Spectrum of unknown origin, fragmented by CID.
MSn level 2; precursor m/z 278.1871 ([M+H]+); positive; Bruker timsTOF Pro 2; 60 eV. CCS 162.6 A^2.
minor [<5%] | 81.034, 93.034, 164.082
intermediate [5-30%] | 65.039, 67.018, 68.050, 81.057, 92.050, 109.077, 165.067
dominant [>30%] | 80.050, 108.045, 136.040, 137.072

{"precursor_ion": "C15H24N3O2+", "fragments": "136.040 C7H6NO2+, 108.045 C6H6NO+, 80.050 C5H6N+", "formula": "C15H23N3O2", "smiles": "Cc1nn(C)c(=O)c(C(=O)N2CCCCCCC2)c1C", "name": "4-(azocane-1-carbonyl)-2,5,6-trimethyl-2,3-dihydropyridazin-3-one"}
